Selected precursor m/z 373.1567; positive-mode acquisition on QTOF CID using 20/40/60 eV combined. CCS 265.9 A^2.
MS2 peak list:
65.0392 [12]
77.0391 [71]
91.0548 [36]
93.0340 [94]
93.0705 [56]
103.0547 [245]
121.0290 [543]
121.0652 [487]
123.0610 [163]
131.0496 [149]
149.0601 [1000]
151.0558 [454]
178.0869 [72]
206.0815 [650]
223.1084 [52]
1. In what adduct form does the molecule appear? [M+H]+
2. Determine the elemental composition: C20H21FN2O4
3. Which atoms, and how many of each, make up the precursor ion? C20H22FN2O4+
4. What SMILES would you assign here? c1cccc(C(=O)NCC(=O)NC2CCOc3c(F)cccc32)c1OCC
